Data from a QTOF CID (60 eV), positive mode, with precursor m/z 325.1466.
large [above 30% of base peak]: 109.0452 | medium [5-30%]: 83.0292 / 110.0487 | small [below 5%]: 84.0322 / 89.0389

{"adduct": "[M+H]+", "formula": "C18H17FN4O", "smiles": "c1cc(CNc2ccc(-c3nc(CC)cc(=O)[nH]3)cn2)ccc1F"}
